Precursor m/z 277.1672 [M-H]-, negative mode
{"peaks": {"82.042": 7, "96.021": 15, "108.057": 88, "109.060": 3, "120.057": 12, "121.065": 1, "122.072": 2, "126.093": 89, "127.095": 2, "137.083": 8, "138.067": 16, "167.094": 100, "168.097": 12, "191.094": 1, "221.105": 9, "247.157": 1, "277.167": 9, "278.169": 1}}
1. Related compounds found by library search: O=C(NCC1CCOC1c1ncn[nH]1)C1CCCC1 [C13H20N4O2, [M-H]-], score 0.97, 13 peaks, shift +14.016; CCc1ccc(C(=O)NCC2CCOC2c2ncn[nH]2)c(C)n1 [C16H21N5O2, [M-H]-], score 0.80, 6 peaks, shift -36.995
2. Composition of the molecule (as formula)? C14H22N4O2
3. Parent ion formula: C14H21N4O2-
4. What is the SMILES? CC1(C)CC(C(=O)NCC2CCOC2c2ncn[nH]2)C1
5. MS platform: Bruker timsTOF Pro 2
6. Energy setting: 40 eV
7. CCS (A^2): 169.4
